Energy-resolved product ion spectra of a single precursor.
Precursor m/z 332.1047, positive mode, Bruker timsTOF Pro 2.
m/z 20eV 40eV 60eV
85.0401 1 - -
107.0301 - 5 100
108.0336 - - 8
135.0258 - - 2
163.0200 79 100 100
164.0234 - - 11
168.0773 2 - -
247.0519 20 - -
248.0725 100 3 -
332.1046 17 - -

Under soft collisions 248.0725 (C13H11FNO3+) leads; under hard collisions 163.0200 (C9H4FO2+) leads.
Adduct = [M+H]+
Fragments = 248.0725 C13H11FNO3+; 163.0200 C9H4FO2+; 107.0301 C7H4F+
Formula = C16H14FN3O4
Smiles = Cc1nnc(C2COCCN2C(=O)c2cc3cc(F)ccc3o2)o1
